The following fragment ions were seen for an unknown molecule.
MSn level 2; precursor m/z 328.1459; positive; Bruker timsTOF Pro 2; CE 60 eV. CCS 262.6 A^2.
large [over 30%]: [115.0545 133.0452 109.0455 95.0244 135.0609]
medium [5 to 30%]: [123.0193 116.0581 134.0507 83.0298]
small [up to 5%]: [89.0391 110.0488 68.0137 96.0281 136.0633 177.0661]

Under [M+H]+, neutral M equals 328.1459 - 1.0073 = 327.1386 Da.
Accurate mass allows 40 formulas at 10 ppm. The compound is C18H18FN3O2 (+1.0 ppm, 11 rings plus double bonds).
Peak-by-peak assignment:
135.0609 C9H8F+, loss of C9H11N3O2
133.0452 C9H6F+, loss of C9H13N3O2
123.0193 C5H3N2O2+, loss of C13H16FN
115.0545 C9H7+, loss of C9H12FN3O2
109.0455 C7H6F+, loss of C11H13N3O2; fluorobenzyl
95.0244 C4H3N2O+, loss of C14H16FNO
89.0391 C7H5+, loss of C11H14FN3O2
Substructures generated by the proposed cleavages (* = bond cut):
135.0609 *CCC(*)c1ccccc1F
133.0452 *CCC(*)c1ccccc1F
123.0193 *Oc1cnc(C(*)=O)cn1
109.0455 *C(*)c1ccccc1F
Answer: C18H18FN3O2, O=C(c1cnc(OCC2CC2)cn1)N1CCC1c1ccccc1F
